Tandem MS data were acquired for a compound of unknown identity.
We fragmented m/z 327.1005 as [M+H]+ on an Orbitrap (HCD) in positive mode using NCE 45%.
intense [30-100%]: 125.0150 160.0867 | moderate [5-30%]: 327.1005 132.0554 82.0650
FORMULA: C17H15ClN4O
SMILES: c1c(C2CC2)nc2ccc(C(=O)NCc3ccc(Cl)cc3)nn12
NAME: N-[(4-chlorophenyl)methyl]-2-cyclopropylimidazo[1,2-b]pyridazine-6-carboxamide
